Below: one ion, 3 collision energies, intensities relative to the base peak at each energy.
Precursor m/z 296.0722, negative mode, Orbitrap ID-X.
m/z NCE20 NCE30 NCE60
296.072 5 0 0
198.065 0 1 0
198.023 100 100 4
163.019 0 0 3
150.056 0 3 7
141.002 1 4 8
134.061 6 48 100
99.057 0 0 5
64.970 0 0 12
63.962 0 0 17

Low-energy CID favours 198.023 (C8H8NO3S-), whereas high-energy CID favours 134.061 (C8H8NO-).
{"adduct": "[M-H]-", "formula": "C12H15N3O4S", "smiles": "CNC(=O)c1cccc(S(=O)(=O)N2CCNC(=O)C2)c1"}
